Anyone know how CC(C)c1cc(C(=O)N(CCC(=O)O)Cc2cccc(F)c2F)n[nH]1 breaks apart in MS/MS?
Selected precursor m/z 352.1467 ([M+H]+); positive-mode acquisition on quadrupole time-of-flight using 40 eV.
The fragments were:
strong (>30%): 127.036 [C7H5F2+] 137.072
medium (5-30%): 156.063 [C8H8F2N+]
weak (<5%): 122.048 [C6H6N2O+]
CCS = 180.3
